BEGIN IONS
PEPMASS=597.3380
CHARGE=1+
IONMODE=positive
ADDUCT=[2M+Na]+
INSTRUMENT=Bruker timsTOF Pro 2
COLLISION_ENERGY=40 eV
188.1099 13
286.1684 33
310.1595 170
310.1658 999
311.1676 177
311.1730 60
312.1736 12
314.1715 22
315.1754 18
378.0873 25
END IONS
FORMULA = C15H21N5O
FRAGMENTS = 286.1684 C15H20N5O+
RDBE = 8
